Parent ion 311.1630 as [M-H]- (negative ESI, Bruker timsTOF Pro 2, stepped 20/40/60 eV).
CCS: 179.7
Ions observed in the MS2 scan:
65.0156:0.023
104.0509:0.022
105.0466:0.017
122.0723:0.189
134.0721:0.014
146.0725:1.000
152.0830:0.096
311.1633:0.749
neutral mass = 312.1699
precursor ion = C16H19N6O-
fragments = 152.0830 C7H10N3O-, 146.0725 C8H8N3-, 122.0723 C6H8N3-
formula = C16H20N6O
rdbe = 10
groups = aniline nitrogen, nitrile, pyridine
smiles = Cc1cc(C)c(C#N)c(NCC2CCOC2c2nnc(C)[nH]2)n1
